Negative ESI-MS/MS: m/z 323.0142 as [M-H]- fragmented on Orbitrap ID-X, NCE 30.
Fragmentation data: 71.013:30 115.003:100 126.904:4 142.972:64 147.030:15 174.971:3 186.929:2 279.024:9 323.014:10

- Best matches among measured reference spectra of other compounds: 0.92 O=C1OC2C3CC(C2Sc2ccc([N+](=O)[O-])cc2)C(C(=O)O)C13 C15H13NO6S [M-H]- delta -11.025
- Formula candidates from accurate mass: C7H17ClN2O6S2 (-0.6 ppm), C9H5F5N6S (-0.6 ppm), C18H10Cl2N2 (-1.9 ppm), C15H13ClO4S (-2.6 ppm), C9H16F3O3PS2 (-4.9 ppm); 55 CHNOPSFCl formulas within 5 ppm
- Best-fit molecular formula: C15H13ClO4S
- Interpreted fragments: 279.024 C14H12ClO2S-; 142.972 C6H4ClS-; 71.013 C3H3O2-
- Annotated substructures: carboxylic acid, lactone, thioether, benzene ring, aryl chloride
- Annotated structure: O=C1OC2C3CC(C2Sc2ccc(Cl)cc2)C(C(=O)O)C13
